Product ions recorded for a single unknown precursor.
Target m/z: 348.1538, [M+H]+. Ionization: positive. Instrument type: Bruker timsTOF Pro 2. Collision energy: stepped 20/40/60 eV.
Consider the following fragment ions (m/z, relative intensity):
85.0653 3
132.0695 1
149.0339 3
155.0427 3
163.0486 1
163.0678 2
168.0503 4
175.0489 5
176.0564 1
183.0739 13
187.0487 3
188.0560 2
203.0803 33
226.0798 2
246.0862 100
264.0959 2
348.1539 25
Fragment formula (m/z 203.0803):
C9H10F3N2+
Anyone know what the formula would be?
C15H20F3N3O3
Double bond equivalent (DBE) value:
6
Anyone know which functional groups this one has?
carbamate; piperidine; imidazole; trifluoromethyl
Structure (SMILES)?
O=C(OCC1CCCO1)N1CCC(c2ncc(C(F)(F)F)[nH]2)CC1
